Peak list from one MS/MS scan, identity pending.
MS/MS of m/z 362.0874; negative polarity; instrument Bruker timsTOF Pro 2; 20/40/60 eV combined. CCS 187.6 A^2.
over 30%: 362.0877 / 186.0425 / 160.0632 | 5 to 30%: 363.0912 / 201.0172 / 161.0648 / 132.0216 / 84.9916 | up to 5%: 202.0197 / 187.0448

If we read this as [M-H]-, the neutral should be 362.0874 + 1.0073 = 363.0947 Da.
105 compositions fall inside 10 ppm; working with C16H12F3N5O2 (+1.0 ppm; RDBE 12).
Can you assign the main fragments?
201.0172 C9H4F3O2-, loss of C7H7N5
186.0425 C8H4N5O-, loss of C8H7F3O
160.0632 C7H6N5-, loss of C9H5F3O2
84.9916 CF3O-, loss of C15H11N5O
Fragmentation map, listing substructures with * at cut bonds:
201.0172 *C(=O)Cc1ccc(OC(F)(F)F)cc1
186.0425 *C(=O)Nc1nnc(-c2ccccn2)[nH]1
160.0632 *Nc1nnc(-c2ccccn2)[nH]1
84.9916 *OC(F)(F)F
The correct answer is N-[5-(pyridin-2-yl)-4H-1,2,4-triazol-3-yl]-2-[4-(trifluoromethoxy)phenyl]acetamide, C16H12F3N5O2, SMILES O=C(Cc1ccc(OC(F)(F)F)cc1)Nc1nnc(-c2ccccn2)[nH]1.
